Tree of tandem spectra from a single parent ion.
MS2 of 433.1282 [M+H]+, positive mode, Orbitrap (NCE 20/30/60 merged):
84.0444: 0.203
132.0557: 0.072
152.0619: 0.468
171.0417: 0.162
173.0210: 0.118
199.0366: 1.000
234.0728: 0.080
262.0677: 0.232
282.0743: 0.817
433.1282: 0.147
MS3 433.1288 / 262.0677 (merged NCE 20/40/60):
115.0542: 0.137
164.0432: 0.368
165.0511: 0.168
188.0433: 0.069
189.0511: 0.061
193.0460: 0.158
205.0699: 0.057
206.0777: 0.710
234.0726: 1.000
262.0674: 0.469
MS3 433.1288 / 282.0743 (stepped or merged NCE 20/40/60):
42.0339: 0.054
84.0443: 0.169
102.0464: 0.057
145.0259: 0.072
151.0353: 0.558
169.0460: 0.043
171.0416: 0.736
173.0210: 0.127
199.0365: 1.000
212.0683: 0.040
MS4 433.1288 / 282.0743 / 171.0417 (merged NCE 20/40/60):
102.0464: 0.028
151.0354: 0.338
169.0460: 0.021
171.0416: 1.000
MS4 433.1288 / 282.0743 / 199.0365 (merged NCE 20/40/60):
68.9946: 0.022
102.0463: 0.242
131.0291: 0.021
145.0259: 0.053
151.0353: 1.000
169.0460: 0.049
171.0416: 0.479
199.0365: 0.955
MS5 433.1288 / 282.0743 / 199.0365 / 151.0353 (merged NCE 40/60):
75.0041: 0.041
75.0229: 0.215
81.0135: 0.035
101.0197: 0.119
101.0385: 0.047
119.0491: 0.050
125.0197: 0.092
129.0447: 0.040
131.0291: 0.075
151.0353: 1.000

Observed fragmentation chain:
C21H17F4N4O2+, minus C7H7F2N3 gives C14H10F2NO2+
C21H17F4N4O2+, minus C7H6FN3 gives C14H11F3NO2+, minus C5H5NO2 gives C9H6F3+
C21H17F4N4O2+, minus C7H6FN3 gives C14H11F3NO2+, minus C4H5NO gives C10H6F3O+, minus CHFO gives C9H5F2+
1. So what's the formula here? C21H16F4N4O2
2. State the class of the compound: Trifluoromethylbenzenes
3. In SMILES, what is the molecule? CC1=C(C(=O)Nc2cc3cn[nH]c3cc2F)C(c2ccc(C(F)(F)F)cc2)CC(=O)N1
